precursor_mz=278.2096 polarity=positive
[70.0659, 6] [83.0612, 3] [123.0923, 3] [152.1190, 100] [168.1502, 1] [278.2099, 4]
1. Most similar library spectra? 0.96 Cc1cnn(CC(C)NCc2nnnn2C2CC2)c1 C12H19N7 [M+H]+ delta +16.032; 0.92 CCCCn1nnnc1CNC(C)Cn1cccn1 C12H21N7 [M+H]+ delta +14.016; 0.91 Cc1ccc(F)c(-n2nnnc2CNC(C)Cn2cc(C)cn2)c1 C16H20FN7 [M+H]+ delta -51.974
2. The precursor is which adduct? [M+H]+
3. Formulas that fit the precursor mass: C13H23N7 (+3.0 ppm), C12H28ClN5 (-3.6 ppm), C12H27N3O4 (+7.8 ppm); 7 CHNOPSFCl formulas within 10 ppm
4. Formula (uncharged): C13H23N7
5. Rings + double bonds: 6
6. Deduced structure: CCCCn1nnnc1CNC(C)Cn1cc(C)cn1
7. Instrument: Bruker timsTOF Pro 2
8. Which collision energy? 20 eV
9. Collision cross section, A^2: 169.1
